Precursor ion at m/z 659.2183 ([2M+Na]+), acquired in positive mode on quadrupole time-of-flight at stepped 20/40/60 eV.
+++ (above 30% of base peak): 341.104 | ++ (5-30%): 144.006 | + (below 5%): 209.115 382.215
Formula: C15H18N4O2S
Fragments: 341.104 C15H18N4NaO2S+, 144.006 C6H3NNaO2+
Smiles: Cc1nc(N2CCN(C(=O)c3cccnc3O)CC2)sc1C
Name: 3-[4-(4,5-dimethyl-1,3-thiazol-2-yl)piperazine-1-carbonyl]pyridin-2-ol
